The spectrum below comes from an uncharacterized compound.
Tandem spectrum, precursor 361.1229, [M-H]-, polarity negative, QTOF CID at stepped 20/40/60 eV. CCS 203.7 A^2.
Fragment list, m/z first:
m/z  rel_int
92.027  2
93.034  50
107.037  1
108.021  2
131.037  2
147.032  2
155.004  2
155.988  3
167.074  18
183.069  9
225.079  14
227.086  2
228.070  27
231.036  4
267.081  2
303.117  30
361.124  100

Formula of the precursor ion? C18H21N2O4S-
Q: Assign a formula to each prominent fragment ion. 303.117 C16H19N2O2S-; 225.079 C14H11NO2-; 93.034 C6H5O-
Formula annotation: C18H22N2O4S
Which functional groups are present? amide, sulfonamide, benzene ring
Best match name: N-{4-[methyl(propan-2-yl)sulfamoyl]phenyl}-2-phenoxyacetamide
In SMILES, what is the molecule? CC(C)N(C)S(=O)(=O)c1ccc(NC(=O)COc2ccccc2)cc1
